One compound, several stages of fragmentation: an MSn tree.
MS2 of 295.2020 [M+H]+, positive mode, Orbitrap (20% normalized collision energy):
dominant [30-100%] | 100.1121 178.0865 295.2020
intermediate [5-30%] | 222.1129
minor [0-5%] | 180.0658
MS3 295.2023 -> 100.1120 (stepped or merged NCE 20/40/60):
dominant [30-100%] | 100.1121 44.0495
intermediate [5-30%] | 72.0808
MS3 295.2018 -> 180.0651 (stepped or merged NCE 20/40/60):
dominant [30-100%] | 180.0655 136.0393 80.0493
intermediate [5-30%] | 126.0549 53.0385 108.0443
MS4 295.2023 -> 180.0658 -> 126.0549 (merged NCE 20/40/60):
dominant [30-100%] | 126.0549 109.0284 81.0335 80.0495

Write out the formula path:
C16H27N2O3+ -(C10H13NO3)-> C6H14N+
C16H27N2O3+ -(C7H17N)-> C9H10NO3+ -(C3H2O)-> C6H8NO2+
FORMULA: C16H26N2O3
CLASS: Benzoic acids and derivatives
SMILES: c1(C(=O)OCCN(CC)CC)ccc(OCCC)c(N)c1
NAME: proparacaine
